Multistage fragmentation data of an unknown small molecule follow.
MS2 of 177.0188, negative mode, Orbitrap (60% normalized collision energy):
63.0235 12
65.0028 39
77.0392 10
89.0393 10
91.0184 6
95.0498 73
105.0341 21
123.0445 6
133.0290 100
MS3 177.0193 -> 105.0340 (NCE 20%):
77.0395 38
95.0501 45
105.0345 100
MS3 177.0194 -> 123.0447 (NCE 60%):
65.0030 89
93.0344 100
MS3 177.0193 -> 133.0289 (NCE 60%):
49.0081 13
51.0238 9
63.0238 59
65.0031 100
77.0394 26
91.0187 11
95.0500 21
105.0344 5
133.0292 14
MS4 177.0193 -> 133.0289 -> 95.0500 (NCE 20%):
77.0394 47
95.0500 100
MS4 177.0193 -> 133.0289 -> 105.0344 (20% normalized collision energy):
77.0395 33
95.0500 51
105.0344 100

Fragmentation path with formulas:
C9H5O4- -(C2O3)-> C7H5O-
C9H5O4- -(CO2)-> C8H5O2- -(CO)-> C7H5O-
adduct: [M-H]-
formula: C9H6O4
smiles: O=C(O)c1coc2cccc(O)c12
